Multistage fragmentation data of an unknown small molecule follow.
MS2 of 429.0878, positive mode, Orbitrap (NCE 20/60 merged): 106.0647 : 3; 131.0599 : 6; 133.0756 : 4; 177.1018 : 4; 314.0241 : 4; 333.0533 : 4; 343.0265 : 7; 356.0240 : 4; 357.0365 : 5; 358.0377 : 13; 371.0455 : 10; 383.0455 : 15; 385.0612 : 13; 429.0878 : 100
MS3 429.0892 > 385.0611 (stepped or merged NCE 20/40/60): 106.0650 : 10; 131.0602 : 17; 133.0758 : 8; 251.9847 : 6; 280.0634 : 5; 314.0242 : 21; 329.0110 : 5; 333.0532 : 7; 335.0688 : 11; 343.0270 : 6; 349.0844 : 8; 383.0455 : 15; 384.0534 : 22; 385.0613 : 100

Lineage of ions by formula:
C21H19Cl2N4O2+ -(C2H4O)-> C19H15Cl2N4O+
- Which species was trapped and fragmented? [M+H]+
- So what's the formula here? C21H18Cl2N4O2
- What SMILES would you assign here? Cn1c(=O)c(-c2nc3ccc(N4CCOCC4)cc3[nH]2)c(Cl)c2cc(Cl)ccc21
